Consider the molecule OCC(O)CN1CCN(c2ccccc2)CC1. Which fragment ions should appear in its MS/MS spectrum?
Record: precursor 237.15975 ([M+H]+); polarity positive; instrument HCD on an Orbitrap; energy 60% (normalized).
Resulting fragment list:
(42.03364 13.1) (56.04920 41.1) (70.06477 57.2) (84.08041 11.2)
(95.04881 18.5) (103.05391 11.8) (104.04918 54.5) (106.06484 9.3)
(118.06487 32.6) (120.08051 100.0) (132.08058 30.4) (160.09943 40.1)
